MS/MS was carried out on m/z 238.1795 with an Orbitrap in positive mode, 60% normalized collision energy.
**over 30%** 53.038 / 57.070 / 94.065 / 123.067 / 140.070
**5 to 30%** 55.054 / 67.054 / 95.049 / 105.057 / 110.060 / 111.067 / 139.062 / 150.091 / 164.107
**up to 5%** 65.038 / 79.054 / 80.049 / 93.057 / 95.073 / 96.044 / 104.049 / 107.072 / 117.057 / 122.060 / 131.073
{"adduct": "[M+H]+", "formula": "C14H23NO2", "name": "Piroctone", "smiles": "Cc1cc(CC(C)CC(C)(C)C)n(O)c(=O)c1"}
